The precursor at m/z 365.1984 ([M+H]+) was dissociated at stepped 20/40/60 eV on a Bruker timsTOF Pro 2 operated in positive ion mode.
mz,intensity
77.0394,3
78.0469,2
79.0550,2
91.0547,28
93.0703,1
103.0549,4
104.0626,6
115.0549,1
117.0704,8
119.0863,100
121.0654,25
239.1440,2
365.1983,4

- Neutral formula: C21H24N4O2
- Which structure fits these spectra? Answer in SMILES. CCc1ccc(Cn2nnc(C(=O)NCc3cccc(OC)c3)c2C)cc1
